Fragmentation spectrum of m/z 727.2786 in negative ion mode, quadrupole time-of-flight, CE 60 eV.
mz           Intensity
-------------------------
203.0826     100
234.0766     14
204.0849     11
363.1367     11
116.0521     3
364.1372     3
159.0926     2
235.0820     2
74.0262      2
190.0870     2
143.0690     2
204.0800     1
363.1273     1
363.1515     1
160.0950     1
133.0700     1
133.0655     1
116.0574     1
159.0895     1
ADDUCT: [2M-H]-
FORMULA: C21H20N2O4
FRAGMENTS: 363.1367 C21H19N2O4-, 234.0766 C12H12NO4-, 203.0826 C11H11N2O2-
SMILES: O=C(O)C(Cc1c[nH]c2ccccc12)NC(=O)C1CCOc2ccccc21
